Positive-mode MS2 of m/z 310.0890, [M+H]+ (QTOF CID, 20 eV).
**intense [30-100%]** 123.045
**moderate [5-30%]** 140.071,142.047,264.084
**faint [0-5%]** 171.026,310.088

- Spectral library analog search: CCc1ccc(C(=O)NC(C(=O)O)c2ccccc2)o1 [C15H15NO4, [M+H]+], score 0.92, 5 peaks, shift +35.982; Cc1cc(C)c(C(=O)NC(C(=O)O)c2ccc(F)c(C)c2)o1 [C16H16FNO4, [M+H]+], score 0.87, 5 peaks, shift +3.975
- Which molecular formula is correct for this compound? C15H13F2NO4
- What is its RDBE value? 9
- Molecular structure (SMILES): C(C)c1ccc(C(=O)NC(C(=O)O)c2ccc(F)c(F)c2)o1
